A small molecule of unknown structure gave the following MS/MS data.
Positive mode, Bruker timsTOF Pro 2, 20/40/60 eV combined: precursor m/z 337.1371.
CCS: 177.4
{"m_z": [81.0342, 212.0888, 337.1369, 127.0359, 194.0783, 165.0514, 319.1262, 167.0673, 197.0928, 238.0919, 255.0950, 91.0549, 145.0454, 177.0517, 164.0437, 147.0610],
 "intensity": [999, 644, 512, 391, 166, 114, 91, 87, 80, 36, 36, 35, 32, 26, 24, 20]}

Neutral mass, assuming [M+H]+: 337.1371 - 1.0073 = 336.1298 Da.
Got 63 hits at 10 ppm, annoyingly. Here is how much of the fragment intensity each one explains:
C12H16N8O4 +1.1 ppm, 100%
C12H24N4O3S2 +2.5 ppm, 99%
C17H18F2N2O3 +3.8 ppm, 100%
C10H21N6O5P -3.8 ppm, 99%
C17H18F2N2O3 and C12H16N8O4 tie on the fragments. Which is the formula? C17H18F2N2O3 (+3.8 ppm, RDBE 9).
Key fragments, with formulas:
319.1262 C17H17F2N2O2+, loss of water (H2O)
255.0950 C12H13F2N2O2+, loss of C5H6O
238.0919 C12H12F2N2O+, loss of C5H7O2
212.0888 C11H12F2NO+, loss of C6H7NO2
197.0928 C9H13N2O3+, loss of C8H6F2
194.0783 C11H10F2N+, loss of C6H9NO3
167.0673 C10H9F2+, loss of C7H10N2O3
165.0514 C10H7F2+, loss of C7H12N2O3
127.0359 C7H5F2+, loss of C10H14N2O3
Structural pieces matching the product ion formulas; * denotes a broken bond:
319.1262 *C1CC(c2ccc(F)c(F)c2)N(CC(=O)NCc2ccco2)C1
255.0950 *NC(=O)CN1CC(O)CC1c1ccc(F)c(F)c1
238.0919 *NC(=O)CN1CC(*)CC1c1ccc(F)c(F)c1
212.0888 *CN1CC(O)CC1c1ccc(F)c(F)c1
Verdict: O=C(CN1CC(O)CC1c1ccc(F)c(F)c1)NCc1ccco1 (formula C17H18F2N2O3).
Without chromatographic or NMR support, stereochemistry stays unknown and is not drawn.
